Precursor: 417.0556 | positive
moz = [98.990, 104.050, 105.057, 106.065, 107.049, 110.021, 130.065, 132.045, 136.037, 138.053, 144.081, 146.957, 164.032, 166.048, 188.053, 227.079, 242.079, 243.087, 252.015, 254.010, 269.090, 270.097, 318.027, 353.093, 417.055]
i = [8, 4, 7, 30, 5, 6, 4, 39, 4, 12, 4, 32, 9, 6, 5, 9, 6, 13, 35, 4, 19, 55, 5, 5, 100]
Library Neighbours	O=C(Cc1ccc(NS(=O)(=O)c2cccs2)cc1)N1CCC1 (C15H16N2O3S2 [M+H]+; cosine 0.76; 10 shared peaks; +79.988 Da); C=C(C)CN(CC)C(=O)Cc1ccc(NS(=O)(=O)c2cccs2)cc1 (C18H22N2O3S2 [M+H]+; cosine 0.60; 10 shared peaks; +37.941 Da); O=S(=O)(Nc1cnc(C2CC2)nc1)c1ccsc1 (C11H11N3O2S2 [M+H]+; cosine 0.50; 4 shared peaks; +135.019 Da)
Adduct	[M+H]+
Candidate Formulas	C11H14F6N2O6S (+1.6 ppm), C17H15F3N2O3S2 (+1.7 ppm), C13H14FN6O5PS (+3.7 ppm), C25H9ClN4O (+4.4 ppm); 303 CHNOPSFCl formulas within 10 ppm
Formula	C17H15F3N2O3S2
Groups	amide; aniline nitrogen; sulfonamide; benzene ring; thiophene; trifluoromethyl; alkyne
Smiles	C#CCN(CC(F)(F)F)C(=O)Cc1ccc(NS(=O)(=O)c2cccs2)cc1
Instrument	Bruker timsTOF Pro 2
Collision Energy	stepped 20/40/60 eV
Ccs	196.0
